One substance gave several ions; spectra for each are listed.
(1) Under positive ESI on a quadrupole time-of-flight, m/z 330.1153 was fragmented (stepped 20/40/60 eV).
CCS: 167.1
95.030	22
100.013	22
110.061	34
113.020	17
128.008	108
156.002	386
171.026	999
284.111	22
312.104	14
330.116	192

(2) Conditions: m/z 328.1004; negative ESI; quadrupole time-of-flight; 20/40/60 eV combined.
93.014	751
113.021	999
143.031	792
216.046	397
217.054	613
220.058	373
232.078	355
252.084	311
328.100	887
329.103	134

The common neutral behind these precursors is 329.1080 from 330.1153 as [M+H]+; 329.1077 from 328.1004 as [M-H]-.
Formula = C15H17F2NO5
Fragments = from the [M-H]- precursor, 220.058 C12H8F2NO-; 216.046 C12H7FNO2-; 143.031 C7H5F2O-; 113.021 C6H3F2-; 93.014 C6H2F-
Smiles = COCC1(C(=O)O)CCN(C(=O)c2c(F)ccc(F)c2OC)C1
Name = 1-(3,6-difluoro-2-methoxybenzoyl)-3-(methoxymethyl)pyrrolidine-3-carboxylic acid
